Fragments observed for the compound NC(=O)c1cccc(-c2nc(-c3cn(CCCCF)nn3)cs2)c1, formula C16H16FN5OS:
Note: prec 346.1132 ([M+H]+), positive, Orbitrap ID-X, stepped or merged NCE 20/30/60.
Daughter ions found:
**> 30 %** 70.9947,172.0592,198.0243,205.0431 [C10H9N2OS+],217.0432,227.0275,244.0540,270.0698,298.1010,318.1068,319.0908,346.1126 [C16H17FN5OS+]
